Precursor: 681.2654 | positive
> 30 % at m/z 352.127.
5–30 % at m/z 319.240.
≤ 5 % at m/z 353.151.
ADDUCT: [2M+Na]+
FORMULA: C17H19N3O4
FRAGMENTS: 352.127 C17H19N3NaO4+
INSTRUMENT: Bruker timsTOF Pro 2
COLLISION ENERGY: 20 eV
CCS: 252.2
